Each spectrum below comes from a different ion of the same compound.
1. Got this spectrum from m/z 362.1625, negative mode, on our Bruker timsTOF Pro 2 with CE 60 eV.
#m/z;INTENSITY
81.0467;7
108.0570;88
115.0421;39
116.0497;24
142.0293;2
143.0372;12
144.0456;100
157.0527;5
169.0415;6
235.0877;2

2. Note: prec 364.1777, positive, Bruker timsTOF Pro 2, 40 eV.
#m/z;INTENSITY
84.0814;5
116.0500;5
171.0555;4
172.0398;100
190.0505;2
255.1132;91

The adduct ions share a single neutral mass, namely 363.1698 from 362.1625 as [M-H]-; 363.1704 from 364.1777 as [M+H]+.
Question: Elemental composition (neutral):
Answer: C20H21N5O2
Question: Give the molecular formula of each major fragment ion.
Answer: from the [M-H]- precursor, 169.0415 C10H5N2O-, 144.0456 C9H6NO-, 116.0497 C8H6N-, 115.0421 C8H5N-, 108.0570 C5H6N3-
Question: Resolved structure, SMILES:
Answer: O=C(c1cc2ccccc2[nH]c1=O)N1CCCC1Cn1cc(C2CC2)nn1
